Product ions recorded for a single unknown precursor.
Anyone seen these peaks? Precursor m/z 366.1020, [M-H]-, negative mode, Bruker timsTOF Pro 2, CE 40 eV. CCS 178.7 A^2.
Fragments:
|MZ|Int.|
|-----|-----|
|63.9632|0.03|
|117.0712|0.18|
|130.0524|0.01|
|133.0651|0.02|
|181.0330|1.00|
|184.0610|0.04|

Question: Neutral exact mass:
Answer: 367.1090
Question: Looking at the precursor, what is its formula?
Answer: C17H20NO6S-
Question: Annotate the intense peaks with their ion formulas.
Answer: 184.0610 C8H10NO4-, 181.0330 C9H9O2S-, 117.0712 C9H9-
Question: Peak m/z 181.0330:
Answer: C9H9O2S-
Question: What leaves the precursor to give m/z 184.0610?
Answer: C9H10O2S
Question: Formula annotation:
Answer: C17H21NO6S
Question: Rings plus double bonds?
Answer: 8
Question: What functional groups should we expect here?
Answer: carboxylic acid, amide, sulfone, benzene ring, morpholine
Question: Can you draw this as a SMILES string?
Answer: C1Cc2ccc(S(=O)(=O)CCC(=O)N3CCOC(C(=O)O)C3)cc2C1
